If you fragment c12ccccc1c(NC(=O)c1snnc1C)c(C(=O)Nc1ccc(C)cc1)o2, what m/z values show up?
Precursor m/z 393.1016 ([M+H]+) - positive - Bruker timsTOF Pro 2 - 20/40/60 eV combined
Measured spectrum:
98.991 (155), 106.066 (197, C7H8N+), 108.081 (165, C7H10N+), 130.030 (240, C8H4NO+), 160.040 (100, C9H6NO2+), 170.061 (212), 171.068 (106), 186.019 (887, C10H4NO3+), 199.064 (323), 202.033 (140), 230.028 (231), 232.043 (507), 258.023 (282), 286.029 (153, C13H8N3O3S+), 293.093 (999, C17H13N2O3+)
Collision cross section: 197.9
